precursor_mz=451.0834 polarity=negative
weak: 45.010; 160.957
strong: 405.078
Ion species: [M+HCOO]-. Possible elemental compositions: C20H20Cl2N2O3 (+0.2 ppm), C10H20ClF5N4O3S (-3.2 ppm), C14H20ClF4N2O3P (+3.9 ppm); 109 CHNOPSFCl formulas within 5 ppm. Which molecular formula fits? C20H20Cl2N2O3. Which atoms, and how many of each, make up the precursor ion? C21H21Cl2N2O5-. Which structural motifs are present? amide; benzene ring; piperidine; aryl chloride. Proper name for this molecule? 2-(2,4-dichlorophenoxy)-N-[4-(1-piperidinylcarbonyl)phenyl]acetamide. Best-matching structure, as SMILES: O=C(COc1ccc(Cl)cc1Cl)Nc1ccc(C(=O)N2CCCCC2)cc1. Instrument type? Orbitrap ID-X. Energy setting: NCE 15.
